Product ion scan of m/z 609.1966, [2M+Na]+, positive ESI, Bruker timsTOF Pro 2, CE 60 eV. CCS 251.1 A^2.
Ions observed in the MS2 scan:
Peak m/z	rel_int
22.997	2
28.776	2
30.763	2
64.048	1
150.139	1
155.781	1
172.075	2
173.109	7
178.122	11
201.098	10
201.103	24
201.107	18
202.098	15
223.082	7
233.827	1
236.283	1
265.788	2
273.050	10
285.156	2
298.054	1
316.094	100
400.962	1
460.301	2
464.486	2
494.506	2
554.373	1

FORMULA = C13H16ClN5O
PRECURSOR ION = C26H32Cl2N10NaO2+
GROUPS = amide; primary amine; benzene ring; aryl chloride
SMILES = CCN(C(=O)c1cn(CCN)nn1)c1cccc(Cl)c1
NAME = 1-(2-aminoethyl)-N-(3-chlorophenyl)-N-ethyl-1H-1,2,3-triazole-4-carboxamide
